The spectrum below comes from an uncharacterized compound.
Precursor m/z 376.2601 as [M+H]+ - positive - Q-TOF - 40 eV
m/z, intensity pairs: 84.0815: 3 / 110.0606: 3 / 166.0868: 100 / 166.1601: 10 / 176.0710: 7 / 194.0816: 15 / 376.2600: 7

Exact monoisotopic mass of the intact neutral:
375.2522
Label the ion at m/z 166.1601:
C11H20N+
To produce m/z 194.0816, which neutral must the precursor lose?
C11H22N2
State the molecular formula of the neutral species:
C21H33N3O3
Report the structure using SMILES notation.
Cc1ccn(CC(C)(O)C(=O)NC2CCN(C3CCCCC3)CC2)c(=O)c1
